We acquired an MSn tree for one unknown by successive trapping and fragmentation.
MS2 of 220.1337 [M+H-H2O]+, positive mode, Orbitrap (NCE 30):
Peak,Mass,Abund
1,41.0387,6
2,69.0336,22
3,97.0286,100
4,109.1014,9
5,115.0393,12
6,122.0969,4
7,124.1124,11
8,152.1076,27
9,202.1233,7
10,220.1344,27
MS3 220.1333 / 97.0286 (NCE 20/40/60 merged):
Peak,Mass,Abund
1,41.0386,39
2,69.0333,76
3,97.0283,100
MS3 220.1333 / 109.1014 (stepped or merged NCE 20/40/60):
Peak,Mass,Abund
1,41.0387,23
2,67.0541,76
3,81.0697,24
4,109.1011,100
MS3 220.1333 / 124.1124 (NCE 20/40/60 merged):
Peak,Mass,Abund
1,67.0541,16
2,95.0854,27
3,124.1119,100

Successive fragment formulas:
C13H18NO2+, minus C8H13N gives C5H5O2+
C13H18NO2+, minus C5H5NO2 gives C8H13+
C13H18NO2+, minus C5H4O2 gives C8H14N+
- Predicted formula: C13H19NO3
- Canonical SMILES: O=C(O)C1(C(=O)N2CC3CCCCC3C2)CC1
